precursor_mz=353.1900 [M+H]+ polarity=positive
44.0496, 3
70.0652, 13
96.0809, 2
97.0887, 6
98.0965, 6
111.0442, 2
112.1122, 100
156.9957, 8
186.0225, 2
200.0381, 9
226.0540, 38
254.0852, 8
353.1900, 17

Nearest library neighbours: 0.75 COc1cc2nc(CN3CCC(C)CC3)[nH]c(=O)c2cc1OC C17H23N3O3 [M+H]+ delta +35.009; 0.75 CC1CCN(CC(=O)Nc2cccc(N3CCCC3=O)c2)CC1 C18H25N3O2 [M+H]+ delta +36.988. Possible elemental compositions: C11H28N8OS2 (-0.1 ppm), C18H28N2O3S (+1.9 ppm), C16H33O4PS (-2.8 ppm), C14H27F2N4O2P (-3.5 ppm); 25 CHNOPSFCl formulas within 5 ppm. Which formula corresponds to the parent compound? C18H28N2O3S. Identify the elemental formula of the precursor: C18H29N2O3S+. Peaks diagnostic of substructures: 70.0652 = pyrrolinium (proline/pyrrolidine immonium). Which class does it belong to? Benzene and substituted derivatives / Benzenesulfonamides. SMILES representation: CC1CCN(CCC2CCCN2S(=O)(=O)c2cccc(O)c2)CC1. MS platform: Orbitrap ID-X. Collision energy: 45% (normalized).
